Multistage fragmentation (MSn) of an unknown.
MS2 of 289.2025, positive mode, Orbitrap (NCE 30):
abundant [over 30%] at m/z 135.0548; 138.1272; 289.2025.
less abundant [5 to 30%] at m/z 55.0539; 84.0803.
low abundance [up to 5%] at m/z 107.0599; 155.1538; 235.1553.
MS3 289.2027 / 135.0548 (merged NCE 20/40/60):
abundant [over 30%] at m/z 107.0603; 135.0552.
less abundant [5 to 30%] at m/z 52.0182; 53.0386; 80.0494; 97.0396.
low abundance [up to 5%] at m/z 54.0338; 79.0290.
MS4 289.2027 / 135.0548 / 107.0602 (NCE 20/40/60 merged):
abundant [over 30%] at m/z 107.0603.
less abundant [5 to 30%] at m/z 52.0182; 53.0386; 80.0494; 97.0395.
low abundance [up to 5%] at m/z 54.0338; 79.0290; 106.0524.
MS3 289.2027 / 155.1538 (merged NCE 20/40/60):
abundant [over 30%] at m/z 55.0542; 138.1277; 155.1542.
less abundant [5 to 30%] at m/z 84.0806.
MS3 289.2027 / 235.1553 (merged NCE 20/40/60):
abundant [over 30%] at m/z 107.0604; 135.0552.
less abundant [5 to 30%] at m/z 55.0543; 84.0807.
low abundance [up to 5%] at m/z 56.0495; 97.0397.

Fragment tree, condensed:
C16H25N4O+, minus C9H18N2 gives C7H7N2O+, minus CO gives C6H7N2+
C16H25N4O+, minus C7H6N2O gives C9H19N2+
C16H25N4O+, minus C4H6 gives C12H19N4O+
1. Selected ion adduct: [M+H]+
2. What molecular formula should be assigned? C16H24N4O
3. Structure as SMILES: O=C(CCc1cnccn1)NC1CCN(CC2CC2)CC1
